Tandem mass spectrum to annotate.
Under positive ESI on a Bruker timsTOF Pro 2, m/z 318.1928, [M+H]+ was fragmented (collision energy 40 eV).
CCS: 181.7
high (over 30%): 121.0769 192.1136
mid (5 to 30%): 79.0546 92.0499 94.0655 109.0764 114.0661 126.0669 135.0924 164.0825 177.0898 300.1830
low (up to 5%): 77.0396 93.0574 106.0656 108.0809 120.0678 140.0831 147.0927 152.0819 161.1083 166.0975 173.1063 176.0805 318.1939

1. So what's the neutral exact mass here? 317.1852
2. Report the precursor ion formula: C16H24N5O2+
3. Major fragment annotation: 192.1136 C10H14N3O+, 135.0924 C8H11N2+, 126.0669 C5H8N3O+, 121.0769 C7H9N2+, 109.0764 C6H9N2+
4. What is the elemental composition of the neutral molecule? C16H23N5O2
5. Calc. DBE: 8
6. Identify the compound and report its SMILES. Cc1cccc(NCC2CC(c3nn(C)c(=O)n3C)CC2O)n1
